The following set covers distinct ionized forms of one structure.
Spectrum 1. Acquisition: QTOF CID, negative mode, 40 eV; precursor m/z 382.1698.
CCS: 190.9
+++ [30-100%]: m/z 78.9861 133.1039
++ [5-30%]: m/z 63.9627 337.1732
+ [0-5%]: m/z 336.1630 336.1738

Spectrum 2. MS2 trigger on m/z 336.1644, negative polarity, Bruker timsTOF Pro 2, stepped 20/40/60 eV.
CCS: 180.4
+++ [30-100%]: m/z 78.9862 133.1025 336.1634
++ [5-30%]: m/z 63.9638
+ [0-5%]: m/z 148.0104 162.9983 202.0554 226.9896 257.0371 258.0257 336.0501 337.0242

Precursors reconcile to 337.1716 from 382.1698 as [M+HCOO]-; 337.1717 from 336.1644 as [M-H]-.
Q: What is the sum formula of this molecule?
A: C18H27NO3S
Q: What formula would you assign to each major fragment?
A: from the [M-H]- precursor, 202.0554 C8H12NO3S-, 133.1025 C10H13-, 78.9862 CH3O2S-, 63.9638 O2S-
Q: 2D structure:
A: CCCC(C(=O)NC1CCCC(S(C)(=O)=O)C1)c1ccccc1
